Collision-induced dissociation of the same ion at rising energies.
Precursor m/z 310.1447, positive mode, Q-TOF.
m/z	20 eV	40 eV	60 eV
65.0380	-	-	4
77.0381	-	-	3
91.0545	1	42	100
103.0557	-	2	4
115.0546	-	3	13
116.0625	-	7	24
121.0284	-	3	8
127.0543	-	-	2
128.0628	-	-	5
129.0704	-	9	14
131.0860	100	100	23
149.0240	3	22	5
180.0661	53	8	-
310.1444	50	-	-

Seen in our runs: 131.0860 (C10H11+) tops the low-energy scan, 91.0545 (C7H7+) tops the high-energy scan.
adduct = [M+H]+
fragments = 180.0661 C9H10NO3+; 149.0240 C8H5O3+; 131.0860 C10H11+; 129.0704 C10H9+; 116.0625 C9H8+; 115.0546 C9H7+; 91.0545 C7H7+
formula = C19H19NO3
name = 4-[methyl(1,2,3,4-tetrahydronaphthalen-2-yl)carbamoyl]benzoic acid
smiles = CN(C(=O)c1ccc(C(=O)O)cc1)C1CCc2ccccc2C1
